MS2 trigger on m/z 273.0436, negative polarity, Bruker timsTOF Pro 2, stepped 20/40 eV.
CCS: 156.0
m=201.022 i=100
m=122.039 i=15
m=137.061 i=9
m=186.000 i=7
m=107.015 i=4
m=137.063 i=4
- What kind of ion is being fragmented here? [M-H]-
- Theoretical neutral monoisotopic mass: 274.0511
- Formulas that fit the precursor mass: C11H14O6S (-0.8 ppm), C11H12ClFN2O3 (-4.3 ppm), C9H11ClF4N2O (+4.6 ppm), C7H13F2N2O5P (-7.8 ppm), C7H16ClN2O5P (+8.5 ppm); 45 CHNOPSFCl formulas within 10 ppm
- Which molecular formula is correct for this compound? C11H14O6S
- Annotation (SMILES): S(=O)(=O)(CCC(=O)O)c1ccc(OC)c(OC)c1
